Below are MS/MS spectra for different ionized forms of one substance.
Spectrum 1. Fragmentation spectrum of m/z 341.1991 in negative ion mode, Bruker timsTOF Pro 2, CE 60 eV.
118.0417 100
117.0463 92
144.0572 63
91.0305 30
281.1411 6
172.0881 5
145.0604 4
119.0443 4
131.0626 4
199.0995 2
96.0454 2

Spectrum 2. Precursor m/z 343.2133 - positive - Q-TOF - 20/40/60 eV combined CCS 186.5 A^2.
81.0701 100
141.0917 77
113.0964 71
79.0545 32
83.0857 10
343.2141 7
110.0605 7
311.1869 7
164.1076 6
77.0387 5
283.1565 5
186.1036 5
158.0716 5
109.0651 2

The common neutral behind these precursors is 342.2064 from 341.1991 as [M-H]-; 342.2060 from 343.2133 as [M+H]+.
Based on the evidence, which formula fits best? C19H26N4O2. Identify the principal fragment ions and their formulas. from the [M+H]+ precursor, 141.0917 C8H13O2+, 113.0964 C7H13O+, 83.0857 C6H11+, 81.0701 C6H9+, 79.0545 C6H7+. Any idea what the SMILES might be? COCCC1(C(=O)N2CCC(Nc3ccc(C#N)cn3)CC2)CCC1.
